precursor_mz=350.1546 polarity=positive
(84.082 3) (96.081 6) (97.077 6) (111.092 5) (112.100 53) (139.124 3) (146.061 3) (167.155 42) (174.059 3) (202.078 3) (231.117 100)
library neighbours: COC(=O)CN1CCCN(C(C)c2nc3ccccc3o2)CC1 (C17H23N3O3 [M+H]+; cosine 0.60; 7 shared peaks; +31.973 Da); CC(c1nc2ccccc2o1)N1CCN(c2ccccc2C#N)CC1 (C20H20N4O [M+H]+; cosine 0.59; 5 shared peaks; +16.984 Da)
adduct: [M+H]+
neutral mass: 349.1460
candidate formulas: C13H26ClF2NO5 (+1.6 ppm), C11H25F2N3O5S (-2.8 ppm), C17H23N3O3S (+3.8 ppm), C13H27F3NO2PS (+6.0 ppm), C12H27ClF2N3O2P (-6.9 ppm); 58 CHNOPSFCl formulas within 10 ppm
formula: C17H23N3O3S
fragments: 231.117 C10H19N2O2S+; 167.155 C10H19N2+; 146.061 C9H8NO+; 139.124 C8H15N2+; 112.100 C6H12N2+; 111.092 C6H11N2+; 97.077 C5H9N2+; 96.081 C6H10N+
name: 3-{4-[1-(1,3-benzoxazol-2-yl)ethyl]piperazin-1-yl}-1lambda6-thiolane-1,1-dione
smiles: CC(c1nc2ccccc2o1)N1CCN(C2CCS(=O)(=O)C2)CC1
instrument: Bruker timsTOF Pro 2
collision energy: 40 eV
ccs: 182.8
